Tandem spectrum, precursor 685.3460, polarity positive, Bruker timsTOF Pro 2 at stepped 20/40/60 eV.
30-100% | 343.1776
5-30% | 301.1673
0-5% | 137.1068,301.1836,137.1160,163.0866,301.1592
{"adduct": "[2M+H]+", "formula": "C18H22N4O3", "precursor_ion": "C36H45N8O6+", "fragments": "343.1776 C18H23N4O3+, 301.1673 C16H21N4O2+, 137.1068 C8H13N2+", "name": "N-(4-acetamido-3-methoxyphenyl)-5H,6H,7H,8H,9H-imidazo[1,2-a]azepine-3-carboxamide", "smiles": "COc1cc(NC(=O)c2cnc3n2CCCCC3)ccc1NC(C)=O"}
